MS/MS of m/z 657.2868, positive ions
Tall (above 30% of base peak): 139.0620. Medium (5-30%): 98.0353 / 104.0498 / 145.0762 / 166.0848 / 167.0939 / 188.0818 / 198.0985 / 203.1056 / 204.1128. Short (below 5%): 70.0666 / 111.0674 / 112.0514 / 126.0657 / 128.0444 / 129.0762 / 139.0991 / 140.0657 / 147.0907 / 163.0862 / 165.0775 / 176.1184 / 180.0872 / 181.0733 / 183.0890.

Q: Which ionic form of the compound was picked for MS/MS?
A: [2M+H]+
Q: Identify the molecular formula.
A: C14H16N8O2
Q: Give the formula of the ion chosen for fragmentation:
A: C28H33N16O4+
Q: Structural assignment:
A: CC(C(=O)N(C)Cc1n[nH]c(=O)[nH]1)n1nnc(-c2ccccc2)n1
Q: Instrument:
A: Bruker timsTOF Pro 2
Q: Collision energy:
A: 60 eV
Q: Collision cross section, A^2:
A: 240.8
